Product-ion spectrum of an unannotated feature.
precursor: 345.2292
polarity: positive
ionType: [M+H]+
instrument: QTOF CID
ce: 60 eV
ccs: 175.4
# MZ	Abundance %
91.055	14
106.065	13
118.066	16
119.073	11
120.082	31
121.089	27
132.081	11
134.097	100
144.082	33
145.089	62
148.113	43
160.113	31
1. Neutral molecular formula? C19H28N4O2
2. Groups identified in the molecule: lactam, aniline nitrogen, urea, benzene ring
3. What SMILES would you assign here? CC1CN(C)c2ccccc2CN1C(=O)NCC1CCN(C)C(=O)C1
